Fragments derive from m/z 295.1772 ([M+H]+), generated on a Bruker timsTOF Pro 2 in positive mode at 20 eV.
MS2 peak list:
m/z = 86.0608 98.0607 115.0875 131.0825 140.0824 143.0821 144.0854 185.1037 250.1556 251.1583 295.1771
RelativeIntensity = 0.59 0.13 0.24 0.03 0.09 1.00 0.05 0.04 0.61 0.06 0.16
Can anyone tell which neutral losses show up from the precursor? CH3NO (formamide (or NH3 + CO)) to 250.1556. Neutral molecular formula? C14H22N4O3. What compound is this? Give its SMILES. C1CCC(c2nc(CN3CCOCC3C(N)=O)no2)CC1. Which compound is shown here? 4-[(5-cyclohexyl-1,2,4-oxadiazol-3-yl)methyl]morpholine-3-carboxamide.
